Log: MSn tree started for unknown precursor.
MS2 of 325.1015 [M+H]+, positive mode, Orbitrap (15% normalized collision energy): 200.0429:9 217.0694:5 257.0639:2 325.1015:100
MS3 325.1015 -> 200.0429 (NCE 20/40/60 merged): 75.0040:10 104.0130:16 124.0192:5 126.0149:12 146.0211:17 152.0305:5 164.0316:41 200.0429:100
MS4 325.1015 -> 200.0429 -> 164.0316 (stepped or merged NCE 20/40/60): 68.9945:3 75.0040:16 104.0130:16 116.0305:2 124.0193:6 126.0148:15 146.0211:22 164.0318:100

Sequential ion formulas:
C13H12F3N6O+ -(C5H7N3O)-> C8H5F3N3+
Q: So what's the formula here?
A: C13H11F3N6O
Q: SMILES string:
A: O=C(Cn1ccnc1)NCc1nnc2cc(C(F)(F)F)ccn12
